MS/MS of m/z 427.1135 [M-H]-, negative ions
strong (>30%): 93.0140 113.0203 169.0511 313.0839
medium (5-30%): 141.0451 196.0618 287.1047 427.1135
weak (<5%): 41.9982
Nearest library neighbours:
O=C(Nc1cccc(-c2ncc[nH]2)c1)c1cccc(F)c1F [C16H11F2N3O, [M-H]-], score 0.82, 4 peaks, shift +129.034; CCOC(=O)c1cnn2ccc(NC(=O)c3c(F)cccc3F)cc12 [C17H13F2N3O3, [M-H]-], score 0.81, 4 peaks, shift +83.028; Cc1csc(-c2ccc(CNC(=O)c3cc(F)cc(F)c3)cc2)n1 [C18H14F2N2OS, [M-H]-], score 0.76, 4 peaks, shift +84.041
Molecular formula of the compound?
C23H14F2N6O
Molecular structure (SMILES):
O=C(Nc1cccc(-c2ccc3nnc(-c4ccncc4)n3n2)c1)c1c(F)cccc1F
Instrument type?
Orbitrap ID-X
Collision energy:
NCE 20/30/60 merged
